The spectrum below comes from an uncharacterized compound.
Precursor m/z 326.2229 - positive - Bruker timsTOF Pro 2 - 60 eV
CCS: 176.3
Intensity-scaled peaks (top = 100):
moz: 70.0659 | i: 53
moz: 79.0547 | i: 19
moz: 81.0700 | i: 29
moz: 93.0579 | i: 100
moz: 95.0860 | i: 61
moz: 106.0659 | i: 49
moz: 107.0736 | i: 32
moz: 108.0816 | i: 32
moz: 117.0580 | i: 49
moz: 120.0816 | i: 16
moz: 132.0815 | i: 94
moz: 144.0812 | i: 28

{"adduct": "[M+H]+", "formula": "C20H27N3O", "groups": "amide; aniline nitrogen; nitrile; benzene ring; pyrrolidine", "name": "1-(2-{3-[methyl(phenyl)amino]pyrrolidin-1-yl}-2-oxoethyl)cyclohexane-1-carbonitrile", "smiles": "C1CCCCC1(C#N)CC(=O)N1CCC(N(C)c2ccccc2)C1"}
